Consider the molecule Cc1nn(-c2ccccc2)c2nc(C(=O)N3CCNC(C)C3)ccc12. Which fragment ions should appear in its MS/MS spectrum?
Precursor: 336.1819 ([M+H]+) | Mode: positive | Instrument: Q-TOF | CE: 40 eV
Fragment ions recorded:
167.0606=11
181.0762=7
193.0640=4
208.0875=100
218.0704=2
226.0991=3
235.0980=20
236.0931=6
279.1244=12
